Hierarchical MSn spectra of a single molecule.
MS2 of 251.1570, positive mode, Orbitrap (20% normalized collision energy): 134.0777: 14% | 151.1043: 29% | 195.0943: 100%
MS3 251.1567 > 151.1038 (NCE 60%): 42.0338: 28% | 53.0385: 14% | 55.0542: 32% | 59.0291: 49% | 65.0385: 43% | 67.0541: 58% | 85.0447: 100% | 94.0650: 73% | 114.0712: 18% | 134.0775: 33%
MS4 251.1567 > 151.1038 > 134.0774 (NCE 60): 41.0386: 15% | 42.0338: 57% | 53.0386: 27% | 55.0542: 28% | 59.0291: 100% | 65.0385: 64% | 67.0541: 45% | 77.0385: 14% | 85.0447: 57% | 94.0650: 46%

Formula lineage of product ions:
C11H21F2N2O2+ -(C5H8O2)-> C6H13F2N2+ -(H3N)-> C6H10F2N+
{"adduct": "[M+H]+", "formula": "C11H20F2N2O2", "smiles": "CC(C)(C)OC(=O)NCC1CCC(F)(F)CN1"}
